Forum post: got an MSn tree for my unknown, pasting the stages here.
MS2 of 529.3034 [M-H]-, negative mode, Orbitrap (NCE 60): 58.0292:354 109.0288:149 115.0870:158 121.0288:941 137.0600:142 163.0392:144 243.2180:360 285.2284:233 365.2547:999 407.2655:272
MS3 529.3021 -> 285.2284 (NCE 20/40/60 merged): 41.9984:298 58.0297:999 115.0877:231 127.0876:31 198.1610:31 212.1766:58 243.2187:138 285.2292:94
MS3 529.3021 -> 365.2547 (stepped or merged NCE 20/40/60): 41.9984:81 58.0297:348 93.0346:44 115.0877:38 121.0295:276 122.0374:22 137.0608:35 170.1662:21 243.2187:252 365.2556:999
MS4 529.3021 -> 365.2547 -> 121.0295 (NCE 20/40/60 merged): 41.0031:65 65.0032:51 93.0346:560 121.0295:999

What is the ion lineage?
C28H41N4O6- -(C14H12O4)-> C14H29N4O2-
C28H41N4O6- -(C9H8O3)-> C19H33N4O3- -(C12H28N4O)-> C7H5O2-
- What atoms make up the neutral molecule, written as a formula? C28H42N4O6
- Structure, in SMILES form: O=C(CCc1ccc(O)c(O)c1)NCCCNCCCCNCCCNC(=O)CCc1ccc(O)c(O)c1
- Best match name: Kukoamine A
